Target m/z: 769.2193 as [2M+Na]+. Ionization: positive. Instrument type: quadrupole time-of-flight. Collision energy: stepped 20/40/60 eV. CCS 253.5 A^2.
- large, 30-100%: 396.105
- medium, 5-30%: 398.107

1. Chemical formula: C20H20FNO3S
2. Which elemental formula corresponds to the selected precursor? C40H40F2N2NaO6S2+
